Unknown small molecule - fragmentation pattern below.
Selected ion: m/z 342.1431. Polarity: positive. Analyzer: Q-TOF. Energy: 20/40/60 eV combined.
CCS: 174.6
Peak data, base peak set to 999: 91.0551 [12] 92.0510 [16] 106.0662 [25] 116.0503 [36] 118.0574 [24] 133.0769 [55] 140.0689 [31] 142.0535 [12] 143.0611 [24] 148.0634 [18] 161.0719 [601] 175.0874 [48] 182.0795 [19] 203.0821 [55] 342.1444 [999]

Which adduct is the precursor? [M+H]+. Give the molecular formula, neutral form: C16H18F3N3O2. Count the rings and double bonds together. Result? 8. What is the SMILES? C=CCN(CC(F)(F)F)C(=O)CCc1c(C)[nH]c(=O)c(C#N)c1C.
